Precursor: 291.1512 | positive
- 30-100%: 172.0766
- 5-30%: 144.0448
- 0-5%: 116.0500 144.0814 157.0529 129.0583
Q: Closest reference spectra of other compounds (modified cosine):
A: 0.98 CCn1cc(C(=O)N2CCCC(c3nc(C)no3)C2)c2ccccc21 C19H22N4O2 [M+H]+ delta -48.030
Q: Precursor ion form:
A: [M+H]+
Q: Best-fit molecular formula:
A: C16H19FN2O2
Q: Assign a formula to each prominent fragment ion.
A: 144.0448 C9H6NO+, 116.0500 C8H6N+
Q: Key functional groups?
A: amide, alcohol, benzene ring, indole, pyrrolidine
Q: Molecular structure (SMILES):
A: CCn1cc(C(=O)N2CC(F)CC2CO)c2ccccc21
Q: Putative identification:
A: [(2S,4S)-1-(1-ethyl-1H-indole-3-carbonyl)-4-fluoropyrrolidin-2-yl]methanol
Q: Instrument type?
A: Bruker timsTOF Pro 2
Q: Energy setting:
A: 40 eV
Q: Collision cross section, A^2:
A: 167.9
